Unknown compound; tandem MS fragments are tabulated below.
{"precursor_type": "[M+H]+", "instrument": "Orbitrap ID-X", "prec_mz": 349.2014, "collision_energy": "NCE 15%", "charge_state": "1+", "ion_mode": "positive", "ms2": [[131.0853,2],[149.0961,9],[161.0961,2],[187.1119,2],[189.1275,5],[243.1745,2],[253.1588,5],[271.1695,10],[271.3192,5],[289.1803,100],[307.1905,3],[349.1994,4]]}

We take [M+H]+, so the intact neutral weighs 349.2014 - 1.0073 = 348.1941 Da.
Considering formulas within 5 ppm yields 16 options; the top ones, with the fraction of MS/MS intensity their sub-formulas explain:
C13H28N6O3S -0.7 ppm, 85%
C20H28O5 +1.3 ppm, 94%
C10H26F2N6O5 +2.4 ppm, 80%
C15H29ClN4O3 +3.7 ppm, 84%
C14H29N4O4P +4.3 ppm, 90%
The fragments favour C20H28O5 (+1.3 ppm; RDBE 7).
Here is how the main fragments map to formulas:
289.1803 C18H25O3+, loss of acetic acid (C2H4O2)
271.1695 C18H23O2+, loss of C2H6O3
253.1588 C18H21O+, loss of C2H8O4
189.1275 C13H17O+, loss of C7H12O4
149.0961 C10H13O+, loss of C10H16O4
Cleavage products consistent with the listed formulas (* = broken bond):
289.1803 *C1(CCCCC2CCC(=O)O2)C=CC(=O)C1CC=CCC
189.1275 *CCCC1(*)C=CC(=O)C1CC=CCC
149.0961 *C1(*)C=CC(=O)C1CC=CCC
What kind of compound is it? Fatty Acyls / Eicosanoids
It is 2(3H)-Furanone, 5-[4-[1-(acetyloxy)-4-oxo-5-[(2Z)-2-penten-1-yl]-2-cyclopenten-1-yl]butyl]dihydro-, C20H28O5; SMILES string CCC=CCC1C(=O)C=CC1(CCCCC1CCC(=O)O1)OC(C)=O.
Isomeric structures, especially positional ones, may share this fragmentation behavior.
